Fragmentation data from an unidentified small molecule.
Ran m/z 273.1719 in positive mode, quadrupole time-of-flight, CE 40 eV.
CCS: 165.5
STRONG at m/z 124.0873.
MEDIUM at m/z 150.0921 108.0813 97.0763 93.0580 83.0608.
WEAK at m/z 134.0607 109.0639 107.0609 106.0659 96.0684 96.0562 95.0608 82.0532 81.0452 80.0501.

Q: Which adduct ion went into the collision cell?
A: [M+H]+
Q: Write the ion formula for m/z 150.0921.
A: C9H12NO+
Q: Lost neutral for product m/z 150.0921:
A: C6H9N3
Q: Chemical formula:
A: C15H20N4O
Q: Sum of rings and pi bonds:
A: 8
Q: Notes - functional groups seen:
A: amide; aniline nitrogen; benzene ring; pyrazole
Q: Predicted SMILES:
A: Cn1cc(NC(C)CC(=O)N(C)c2ccccc2)cn1
